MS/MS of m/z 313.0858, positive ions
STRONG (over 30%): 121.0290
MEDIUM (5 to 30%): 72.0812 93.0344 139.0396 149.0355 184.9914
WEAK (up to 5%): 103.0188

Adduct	[M+H]+
Formula	C13H16N2O5S
Precursor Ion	C13H17N2O5S+
Smiles	CN(C(=O)CNS(=O)(=O)c1ccc(C(=O)O)cc1)C1CC1
Instrument	Bruker timsTOF Pro 2
Collision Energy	40 eV
Ccs	172.6
